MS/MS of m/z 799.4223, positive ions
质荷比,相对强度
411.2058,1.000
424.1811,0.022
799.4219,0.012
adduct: [2M+Na]+
neutral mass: 388.2162
formula: C22H29FN2O3
fragments: 411.2058 C22H29FN2NaO3+
rdbe: 9
instrument: Bruker timsTOF Pro 2
collision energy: stepped 20/40/60 eV
ccs: 283.9
